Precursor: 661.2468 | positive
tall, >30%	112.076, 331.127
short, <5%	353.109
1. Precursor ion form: [2M+H]+
2. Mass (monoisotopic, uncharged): 330.1191
3. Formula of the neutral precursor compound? C15H17F3N2O3
4. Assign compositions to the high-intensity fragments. 112.076 C6H10NO+
5. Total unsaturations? 7
6. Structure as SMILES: CN1C(=O)CCCC1C(=O)Nc1cccc(OCC(F)(F)F)c1
7. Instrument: Bruker timsTOF Pro 2
8. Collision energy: stepped 20/40/60 eV
9. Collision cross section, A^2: 249.4
